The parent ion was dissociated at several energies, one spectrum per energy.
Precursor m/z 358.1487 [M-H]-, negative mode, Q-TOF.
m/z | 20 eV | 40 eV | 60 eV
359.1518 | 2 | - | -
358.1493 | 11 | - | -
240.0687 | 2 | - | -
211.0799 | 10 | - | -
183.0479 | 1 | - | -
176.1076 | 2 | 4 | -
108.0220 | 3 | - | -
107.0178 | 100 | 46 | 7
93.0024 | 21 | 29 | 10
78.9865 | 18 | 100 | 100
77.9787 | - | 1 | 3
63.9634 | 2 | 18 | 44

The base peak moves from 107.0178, C3H7O2S-, at the lowest energy to 78.9865, CH3O2S-, at the highest.
Question: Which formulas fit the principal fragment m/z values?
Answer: 211.0799 C11H15O2S-, 107.0178 C3H7O2S-, 93.0024 C2H5O2S-, 78.9865 CH3O2S-, 63.9634 O2S-
Question: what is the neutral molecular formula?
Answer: C20H25NO3S
Question: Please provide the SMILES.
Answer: CC(NC(=O)C(C)S(=O)(=O)CCCc1ccccc1)c1ccccc1
Question: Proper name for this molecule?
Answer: N-(1-phenylethyl)-2-(3-phenylpropanesulfonyl)propanamide
